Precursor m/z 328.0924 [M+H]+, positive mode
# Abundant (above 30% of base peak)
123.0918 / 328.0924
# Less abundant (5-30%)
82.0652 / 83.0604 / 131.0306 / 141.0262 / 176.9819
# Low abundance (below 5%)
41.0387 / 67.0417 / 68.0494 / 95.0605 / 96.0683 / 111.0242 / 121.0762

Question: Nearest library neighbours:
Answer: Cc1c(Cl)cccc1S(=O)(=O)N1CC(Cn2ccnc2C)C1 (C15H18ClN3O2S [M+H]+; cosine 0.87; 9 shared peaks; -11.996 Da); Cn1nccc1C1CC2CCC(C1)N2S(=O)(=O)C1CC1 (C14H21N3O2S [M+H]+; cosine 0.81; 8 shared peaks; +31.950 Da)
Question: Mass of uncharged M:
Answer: 327.0853
Question: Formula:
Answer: C14H15F2N3O2S
Question: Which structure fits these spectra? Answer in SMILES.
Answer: Cc1nccn1CC1CN(S(=O)(=O)c2cc(F)cc(F)c2)C1
Question: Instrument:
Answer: Orbitrap ID-X
Question: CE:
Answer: NCE 20/45/60 merged
